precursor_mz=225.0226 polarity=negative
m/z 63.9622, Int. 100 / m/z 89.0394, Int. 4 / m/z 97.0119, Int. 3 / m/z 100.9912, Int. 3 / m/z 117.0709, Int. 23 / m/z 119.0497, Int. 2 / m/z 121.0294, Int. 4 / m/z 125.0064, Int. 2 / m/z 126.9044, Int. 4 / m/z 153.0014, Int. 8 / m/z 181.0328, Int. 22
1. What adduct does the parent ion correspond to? [M-H]-
2. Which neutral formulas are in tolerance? C13H7ClN2 (+0.4 ppm), C10H10O4S (-0.5 ppm), C10H8ClFN2O (-4.6 ppm); 9 CHNOPSFCl formulas within 5 ppm
3. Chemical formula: C10H10O4S
4. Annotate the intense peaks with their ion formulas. 181.0328 C9H9O2S-; 153.0014 C7H5O2S-; 121.0294 C7H5O2-; 117.0709 C9H9-; 89.0394 C7H5-; 63.9622 O2S-
5. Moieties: carboxylic acid; sulfone; benzene ring
6. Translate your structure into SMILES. C(=O)(O)c1ccc2c(c1)CCCS2(=O)=O
7. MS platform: Orbitrap ID-X
8. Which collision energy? NCE 60%
